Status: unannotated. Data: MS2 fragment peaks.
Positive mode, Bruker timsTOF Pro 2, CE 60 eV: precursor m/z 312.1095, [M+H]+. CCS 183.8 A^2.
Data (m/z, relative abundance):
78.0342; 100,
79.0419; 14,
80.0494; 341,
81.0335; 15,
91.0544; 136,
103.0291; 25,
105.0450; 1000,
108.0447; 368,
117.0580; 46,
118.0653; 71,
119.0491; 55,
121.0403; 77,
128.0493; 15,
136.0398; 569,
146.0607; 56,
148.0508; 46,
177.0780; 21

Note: [M+H]+ assumed; M = 312.1095 - 1.0073 = 311.1022 Da.
Against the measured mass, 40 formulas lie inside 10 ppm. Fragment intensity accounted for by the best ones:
C15H13N5O3 +1.2 ppm, 100%
C12H14FN5O4 -2.4 ppm, 100%
C10H14ClN9O +4.0 ppm, 100%
Result: C15H13N5O3 (+1.2 ppm, RDBE 12). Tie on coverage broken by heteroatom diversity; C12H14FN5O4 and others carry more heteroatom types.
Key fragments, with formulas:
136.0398 C7H6NO2+, loss of C8H8N4O
108.0447 C6H6NO+, loss of C9H8N4O2
105.0450 C6H5N2+, loss of C9H9N3O3
80.0494 C5H6N+, loss of C10H8N4O3
78.0342 C5H4N+, loss of C10H10N4O3
With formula C15H13N5O3, the structure that explains the spectrum is Cc1ccc(C(=O)NCc2nc(-c3cccnc3)no2)c(=O)[nH]1.
